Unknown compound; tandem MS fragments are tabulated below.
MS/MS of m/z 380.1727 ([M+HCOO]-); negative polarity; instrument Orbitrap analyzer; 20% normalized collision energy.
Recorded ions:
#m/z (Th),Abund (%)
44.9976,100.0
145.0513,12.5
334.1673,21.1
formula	C19H21N5O
smiles	CCC(C(=O)NCCn1ccc(-c2cnccn2)n1)c1ccccc1
